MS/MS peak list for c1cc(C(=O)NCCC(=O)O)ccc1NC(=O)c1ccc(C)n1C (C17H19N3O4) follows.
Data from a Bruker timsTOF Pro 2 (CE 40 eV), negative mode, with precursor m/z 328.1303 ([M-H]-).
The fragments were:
88.040(4)
92.051(9)
94.066(32)
118.029(8)
135.056(32)
143.024(3)
161.035(16)
212.096(3)
213.103(100)
238.098(11)
256.110(76)
268.111(24)
